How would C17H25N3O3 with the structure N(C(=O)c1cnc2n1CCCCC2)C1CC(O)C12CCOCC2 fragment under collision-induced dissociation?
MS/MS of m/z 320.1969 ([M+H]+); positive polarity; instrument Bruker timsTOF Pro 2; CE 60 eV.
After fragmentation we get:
STRONG [over 30%]: [121.0397 [C6H5N2O+]; 121.0761 [C7H9N2+]; 163.0869 [C9H11N2O+]]
MEDIUM [5 to 30%]: [82.0525 [C4H6N2+]; 106.0525 [C6H6N2+]; 107.0244 [C5H3N2O+]; 108.0315 [C5H4N2O+]; 119.0604 [C7H7N2+]; 135.0558 [C7H7N2O+]; 137.1080 [C8H13N2+]; 206.1293 [C11H16N3O+]]
WEAK [up to 5%]: [79.0295 [C4H3N2+]; 80.0365 [C4H4N2+]; 81.0450 [C4H5N2+]; 93.0456 [C5H5N2+]; 109.0394 [C5H5N2O+]; 135.0927 [C8H11N2+]; 136.0992 [C8H12N2+]; 246.1587 [C14H20N3O+]]
CCS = 183.6
